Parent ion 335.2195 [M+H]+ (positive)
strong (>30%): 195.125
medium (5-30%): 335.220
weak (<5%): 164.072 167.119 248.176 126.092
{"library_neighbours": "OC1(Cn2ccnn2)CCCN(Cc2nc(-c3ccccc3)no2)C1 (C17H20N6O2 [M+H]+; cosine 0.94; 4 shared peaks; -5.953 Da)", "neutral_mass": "334.2117", "formula": "C16H26N6O2", "fragments": "195.125 C9H15N4O+", "name": "1-{[3-(3-methylbutyl)-1,2,4-oxadiazol-5-yl]methyl}-3-[(1H-1,2,3-triazol-1-yl)methyl]piperidin-3-ol", "smiles": "CC(C)CCc1noc(CN2CCCC(O)(Cn3ccnn3)C2)n1", "instrument": "Bruker timsTOF Pro 2", "collision_energy": "20 eV", "ccs": "179.9"}
